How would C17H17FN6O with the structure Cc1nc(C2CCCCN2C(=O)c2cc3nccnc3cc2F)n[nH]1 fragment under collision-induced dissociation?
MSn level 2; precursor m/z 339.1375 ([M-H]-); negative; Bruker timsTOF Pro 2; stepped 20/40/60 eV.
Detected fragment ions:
108.0563 [11] C5H6N3- | 184.0172 [9] | 235.1011 [9] | 263.0818 [21] C14H9N5O- | 291.1352 [37] C16H15N6- | 292.1191 [10] C16H14N5O- | 319.1303 [100] C17H15N6O-
